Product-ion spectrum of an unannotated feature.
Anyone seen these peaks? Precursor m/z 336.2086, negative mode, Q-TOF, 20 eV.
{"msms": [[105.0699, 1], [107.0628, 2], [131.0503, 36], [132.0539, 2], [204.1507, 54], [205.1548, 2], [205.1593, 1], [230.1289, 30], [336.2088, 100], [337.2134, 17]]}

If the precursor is [M-H]-, then M = 336.2086 + 1.0073 = 337.2159 Da.
Elemental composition C21H27N3O (+1.4 ppm, RDBE 10), picked from 18 formulas within 10 ppm.
Interpreting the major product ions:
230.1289 C13H16N3O-, loss of C8H10
204.1507 C12H18N3-, loss of C9H8O
131.0503 C9H7O-, loss of C12H19N3
Note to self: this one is C(=O)(Cc1ccc(C)cc1)Nc1ccccc1NC1CCN(C)CC1, C21H27N3O.
